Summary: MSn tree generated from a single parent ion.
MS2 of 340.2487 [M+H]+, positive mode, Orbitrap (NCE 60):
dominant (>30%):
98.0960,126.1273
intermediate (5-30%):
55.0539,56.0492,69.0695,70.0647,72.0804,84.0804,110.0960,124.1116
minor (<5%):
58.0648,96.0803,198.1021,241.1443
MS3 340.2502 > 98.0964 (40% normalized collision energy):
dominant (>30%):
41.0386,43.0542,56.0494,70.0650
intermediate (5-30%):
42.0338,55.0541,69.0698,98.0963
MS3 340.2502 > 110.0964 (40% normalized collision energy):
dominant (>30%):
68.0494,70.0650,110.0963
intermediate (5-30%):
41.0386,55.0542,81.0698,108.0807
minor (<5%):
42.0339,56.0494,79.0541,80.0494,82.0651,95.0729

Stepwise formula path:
C20H30N5+ -(C14H18N4)-> C6H12N+
C20H30N5+ -(C13H18N4)-> C7H12N+
- Formula: C20H29N5
- Propose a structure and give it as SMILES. CCCN1CCC(N2CCCC2c2nc(-c3ccccc3)n[nH]2)CC1
- Proper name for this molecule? 4-[2-(5-PHENYL-4H-1,2,4-TRIAZOL-3-YL)PYRROLIDIN-1-YL]-1-PROPYLPIPERIDINE
